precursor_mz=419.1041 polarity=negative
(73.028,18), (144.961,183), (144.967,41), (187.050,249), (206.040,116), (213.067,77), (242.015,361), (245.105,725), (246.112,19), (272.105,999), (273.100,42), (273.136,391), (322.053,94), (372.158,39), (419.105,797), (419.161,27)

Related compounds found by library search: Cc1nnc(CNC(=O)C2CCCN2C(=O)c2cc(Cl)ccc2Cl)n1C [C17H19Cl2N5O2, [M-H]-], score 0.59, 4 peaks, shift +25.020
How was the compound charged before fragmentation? [M-H]-
Elemental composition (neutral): C20H22Cl2N4O2
Which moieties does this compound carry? amide; benzene ring; pyrrolidine; imidazole; aryl chloride
Proposed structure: Clc1cc(Cl)cc(C(=O)N2CCCC2C(=O)NCc2cnc3n2CCCC3)c1
Which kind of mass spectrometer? Bruker timsTOF Pro 2
Energy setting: 20/40/60 eV combined
CCS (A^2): 200.8
